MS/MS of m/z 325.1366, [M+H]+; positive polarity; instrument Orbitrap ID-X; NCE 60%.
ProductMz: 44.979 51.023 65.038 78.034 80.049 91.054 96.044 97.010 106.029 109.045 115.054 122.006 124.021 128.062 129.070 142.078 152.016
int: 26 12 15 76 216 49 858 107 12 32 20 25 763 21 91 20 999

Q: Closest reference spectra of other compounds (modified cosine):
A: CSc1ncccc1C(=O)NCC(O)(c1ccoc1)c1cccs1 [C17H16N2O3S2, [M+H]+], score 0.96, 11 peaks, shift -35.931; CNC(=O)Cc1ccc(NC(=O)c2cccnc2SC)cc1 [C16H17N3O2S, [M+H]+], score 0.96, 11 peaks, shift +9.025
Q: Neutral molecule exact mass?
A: 324.1296
Q: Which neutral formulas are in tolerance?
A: C19H20N2OS (-1.0 ppm), C8H20ClF3N6O2 (+1.5 ppm), C11H22ClFN6S (-1.8 ppm), C7H20F3N6O3P (+2.0 ppm), C12H17FN8S (+3.8 ppm); 24 CHNOPSFCl formulas within 5 ppm
Q: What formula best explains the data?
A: C19H20N2OS
Q: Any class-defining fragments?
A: 91.054 = benzyl/tropylium
Q: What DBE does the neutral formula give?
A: 11
Q: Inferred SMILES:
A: CSc1ncccc1C(=O)N1CC2(CC(c3ccccc3)C2)C1
